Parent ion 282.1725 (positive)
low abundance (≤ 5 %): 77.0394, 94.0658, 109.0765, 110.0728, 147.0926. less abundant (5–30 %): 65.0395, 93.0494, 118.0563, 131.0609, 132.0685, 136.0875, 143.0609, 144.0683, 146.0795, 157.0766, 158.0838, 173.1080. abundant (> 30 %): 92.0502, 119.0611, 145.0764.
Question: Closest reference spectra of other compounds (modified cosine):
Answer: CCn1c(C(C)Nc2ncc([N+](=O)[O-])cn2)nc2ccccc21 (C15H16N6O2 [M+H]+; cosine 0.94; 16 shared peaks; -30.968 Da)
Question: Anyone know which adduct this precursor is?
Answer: [M+H]+
Question: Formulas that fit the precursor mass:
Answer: C12H27NO4S (-3.0 ppm), C16H19N5 (+4.2 ppm), C11H25FN3O2P (-5.8 ppm), C14H29Cl2N (-8.8 ppm); 14 CHNOPSFCl formulas within 10 ppm
Question: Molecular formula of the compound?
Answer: C16H19N5
Question: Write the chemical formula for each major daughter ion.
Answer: 158.0838 C10H10N2+, 157.0766 C10H9N2+, 145.0764 C9H9N2+, 143.0609 C9H7N2+, 136.0875 C7H10N3+, 132.0685 C8H8N2+, 131.0609 C8H7N2+, 119.0611 C7H7N2+
Question: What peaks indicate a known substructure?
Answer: 77.0394 = phenyl
Question: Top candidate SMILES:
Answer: CCn1c(C(C)Nc2ncc(C)cn2)nc2ccccc21
Question: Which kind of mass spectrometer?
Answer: Bruker timsTOF Pro 2
Question: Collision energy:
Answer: 60 eV
